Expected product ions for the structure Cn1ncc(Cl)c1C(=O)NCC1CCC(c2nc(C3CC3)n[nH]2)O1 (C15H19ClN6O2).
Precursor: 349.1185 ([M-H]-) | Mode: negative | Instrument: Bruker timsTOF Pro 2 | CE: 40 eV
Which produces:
big peaks: [148.0878 [C8H10N3-] 87.9950]
mid-size peaks: [115.0064 [C4H4ClN2-]]
small peaks: [84.0082 [C3H2NO2-] 72.9715 233.1043 [C11H13N4O2-] 134.0723 [C7H8N3-] 147.0798]
CCS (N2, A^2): 180.3
